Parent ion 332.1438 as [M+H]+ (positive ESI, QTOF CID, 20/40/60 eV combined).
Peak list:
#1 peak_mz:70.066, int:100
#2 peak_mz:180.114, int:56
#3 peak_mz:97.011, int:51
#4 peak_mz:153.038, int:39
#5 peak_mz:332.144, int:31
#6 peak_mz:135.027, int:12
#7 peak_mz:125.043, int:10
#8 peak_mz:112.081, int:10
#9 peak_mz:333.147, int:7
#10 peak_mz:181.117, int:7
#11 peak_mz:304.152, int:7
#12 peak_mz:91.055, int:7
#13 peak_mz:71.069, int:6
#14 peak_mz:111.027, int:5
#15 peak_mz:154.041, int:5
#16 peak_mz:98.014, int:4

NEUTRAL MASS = 331.1354
FORMULA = C17H21N3O2S
RDBE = 9
SMILES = O=C(CCCc1cccs1)N1CCCC1c1noc(C2CC2)n1
